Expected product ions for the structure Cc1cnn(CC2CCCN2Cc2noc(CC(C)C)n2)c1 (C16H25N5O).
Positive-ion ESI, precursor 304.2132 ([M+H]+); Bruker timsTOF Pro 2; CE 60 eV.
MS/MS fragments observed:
> 96.081|100
> 81.057|11
> 84.081|10
> 94.065|10
> 80.050|10
> 68.050|8
> 82.065|5
> 69.070|5
> 79.054|4
> 77.039|4
> 138.102|3
> 139.087|3
> 95.061|3
Ion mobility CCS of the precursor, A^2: 176.3
